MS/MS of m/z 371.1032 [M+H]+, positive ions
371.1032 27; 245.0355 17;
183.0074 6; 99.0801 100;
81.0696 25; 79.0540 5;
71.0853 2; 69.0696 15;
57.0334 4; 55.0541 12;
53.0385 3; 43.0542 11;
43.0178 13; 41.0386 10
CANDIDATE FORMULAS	C17H17F3N2O2S (-1.0 ppm), C10H20ClF4N4O2P (+2.9 ppm), C11H23Cl2F3N4S (-3.6 ppm), C12H20FN2O8P (+4.8 ppm); 69 CHNOPSFCl formulas within 5 ppm
FORMULA	C17H17F3N2O2S
SMILES	CC1(C(=O)Nc2nc(-c3cccc(C(F)(F)F)c3)cs2)CCOCC1
INSTRUMENT	Orbitrap ID-X, MSn scans merged into one pseudo-MS2
COLLISION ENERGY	stepped or merged NCE 20/30/40/60
